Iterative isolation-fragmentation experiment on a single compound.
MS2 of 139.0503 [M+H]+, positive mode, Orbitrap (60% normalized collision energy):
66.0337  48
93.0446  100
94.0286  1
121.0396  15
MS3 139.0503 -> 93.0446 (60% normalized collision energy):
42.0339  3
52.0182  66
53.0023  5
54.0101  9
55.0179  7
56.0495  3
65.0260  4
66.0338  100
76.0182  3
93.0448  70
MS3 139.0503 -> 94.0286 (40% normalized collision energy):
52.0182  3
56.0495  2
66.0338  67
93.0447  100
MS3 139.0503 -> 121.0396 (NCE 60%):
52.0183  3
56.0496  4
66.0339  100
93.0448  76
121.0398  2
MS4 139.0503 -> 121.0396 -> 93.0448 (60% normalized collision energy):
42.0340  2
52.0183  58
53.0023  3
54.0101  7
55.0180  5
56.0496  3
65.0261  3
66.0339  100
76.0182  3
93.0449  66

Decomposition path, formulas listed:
C6H7N2O2+ -(CH2O2)-> C5H5N2+
C6H7N2O2+ -(CH3NO)-> C5H4NO+
C6H7N2O2+ -(H2O)-> C6H5N2O+ -(CO)-> C5H5N2+
Assigned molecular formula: C6H6N2O2. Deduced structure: OC(=O)C=Cc1cnc[nH]1. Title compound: urocanic acid.
